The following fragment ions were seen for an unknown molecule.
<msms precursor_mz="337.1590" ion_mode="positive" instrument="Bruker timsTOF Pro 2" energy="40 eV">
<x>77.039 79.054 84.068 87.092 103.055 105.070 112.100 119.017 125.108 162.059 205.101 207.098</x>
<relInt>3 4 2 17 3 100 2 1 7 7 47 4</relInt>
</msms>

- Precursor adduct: [M+H]+
- Neutral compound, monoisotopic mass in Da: 336.1508
- Precursor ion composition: C17H25N2O3S+
- Key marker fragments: 77.039 = phenyl
- Chemical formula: C17H24N2O3S
- Functional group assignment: amide, tertiary amine, benzene ring, piperazine
- SMILES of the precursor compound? Cc1ccccc1CC(=O)N1CCN(C2CCS(=O)(=O)C2)CC1
- Molecule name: 3-{4-[2-(2-methylphenyl)acetyl]piperazin-1-yl}-1lambda6-thiolane-1,1-dione
